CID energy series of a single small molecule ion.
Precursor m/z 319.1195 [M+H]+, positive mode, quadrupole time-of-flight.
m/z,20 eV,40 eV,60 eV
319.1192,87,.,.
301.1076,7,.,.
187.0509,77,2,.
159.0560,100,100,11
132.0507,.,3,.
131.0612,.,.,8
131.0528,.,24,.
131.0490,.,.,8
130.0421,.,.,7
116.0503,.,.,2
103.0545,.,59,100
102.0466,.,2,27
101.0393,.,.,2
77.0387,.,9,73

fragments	187.0509 C10H7N2O2+, 159.0560 C9H7N2O+, 77.0387 C6H5+
formula	C18H14N4O2
smiles	c1cc(C#N)cc(NC(=O)Cc2n[nH]c(=O)c3ccccc23)c1C
name	N-(5-cyano-2-methylphenyl)-2-(4-oxo-3,4-dihydrophthalazin-1-yl)acetamide
